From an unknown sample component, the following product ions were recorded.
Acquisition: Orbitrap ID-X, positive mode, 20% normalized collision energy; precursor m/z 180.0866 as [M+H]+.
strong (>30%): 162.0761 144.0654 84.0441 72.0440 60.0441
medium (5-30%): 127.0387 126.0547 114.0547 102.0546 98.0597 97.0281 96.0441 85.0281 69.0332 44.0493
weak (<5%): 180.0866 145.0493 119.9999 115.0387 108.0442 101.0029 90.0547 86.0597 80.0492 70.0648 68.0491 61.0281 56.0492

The [M+H]+ assignment implies a neutral mass of 180.0866 - 1.0073 = 179.0793 Da.
The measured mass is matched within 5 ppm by C6H13NO5 alone (-0.3 ppm, RDBE 1).
Top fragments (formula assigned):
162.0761 C6H12NO4+, loss of water (H2O)
144.0654 C6H10NO3+, loss of two waters (H4O2)
126.0547 C6H8NO2+, loss of H6O3
98.0597 C5H8NO+, loss of CH6O4
96.0441 C5H6NO+, loss of CH8O4
85.0281 C4H5O2+, loss of C2H9NO3
84.0441 C4H6NO+, loss of C2H8O4
72.0440 C3H6NO+, loss of C3H8O4
60.0441 C2H6NO+, loss of C4H8O4
Which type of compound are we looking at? Organic oxygen compounds > Organooxygen compounds
Assigned: Kanosamine / C6H13NO5 / NC(C(O)C=O)C(O)C(O)CO
